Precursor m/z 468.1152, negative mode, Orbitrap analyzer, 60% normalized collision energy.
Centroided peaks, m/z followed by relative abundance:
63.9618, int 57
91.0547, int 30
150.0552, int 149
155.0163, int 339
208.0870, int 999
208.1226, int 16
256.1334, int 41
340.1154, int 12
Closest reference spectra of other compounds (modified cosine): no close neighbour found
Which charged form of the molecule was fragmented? [M+Cl]-
Which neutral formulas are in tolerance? C24H23N3O3S (-0.5 ppm), C10H24ClF4N7O5 (-1.3 ppm), C18H25ClF5NO3 (+3.4 ppm), C17H34ClFNO2PS2 (+3.9 ppm), C22H28NO4PS (-4.3 ppm); 99 CHNOPSFCl formulas within 5 ppm
Formula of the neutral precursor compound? C24H23N3O3S
RDB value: 15
Translate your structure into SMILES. Cc1ccc(S(=O)(=O)CCCC(=O)Nc2ccccc2-c2nc3ccccc3[nH]2)cc1
